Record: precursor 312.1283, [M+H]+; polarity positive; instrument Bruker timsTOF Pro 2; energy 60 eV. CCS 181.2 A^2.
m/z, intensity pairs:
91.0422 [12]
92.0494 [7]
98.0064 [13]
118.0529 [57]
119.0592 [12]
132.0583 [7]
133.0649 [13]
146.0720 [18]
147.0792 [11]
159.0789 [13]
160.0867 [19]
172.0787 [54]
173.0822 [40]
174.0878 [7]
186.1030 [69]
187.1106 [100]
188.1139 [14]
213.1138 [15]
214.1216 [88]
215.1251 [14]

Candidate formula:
C16H17N5S
Functional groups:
aniline nitrogen, benzene ring
Compound:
N-[(1,2-thiazol-4-yl)methyl]-4-{5H,6H,7H,8H-[1,2,4]triazolo[4,3-a]pyridin-3-yl}aniline
Which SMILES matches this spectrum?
c1nscc1CNc1ccc(-c2nnc3n2CCCC3)cc1
